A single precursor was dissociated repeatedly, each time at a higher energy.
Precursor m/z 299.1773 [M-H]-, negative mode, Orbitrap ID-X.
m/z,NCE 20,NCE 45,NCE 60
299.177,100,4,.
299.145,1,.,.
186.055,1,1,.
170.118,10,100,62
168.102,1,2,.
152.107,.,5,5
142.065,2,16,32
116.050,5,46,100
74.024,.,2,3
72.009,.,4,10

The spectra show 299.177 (C18H23N2O2-) as the strongest signal at low energy, with 116.050 (C8H6N-) taking its place at high energy.
1. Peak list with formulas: 170.118 C9H16NO2-, 142.065 C10H8N-, 116.050 C8H6N-
2. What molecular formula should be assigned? C18H24N2O2
3. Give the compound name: N-(cyclohexylmethyl)tryptophan
4. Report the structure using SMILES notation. c1cccc2[nH]cc(CC(NCC3CCCCC3)C(=O)O)c12
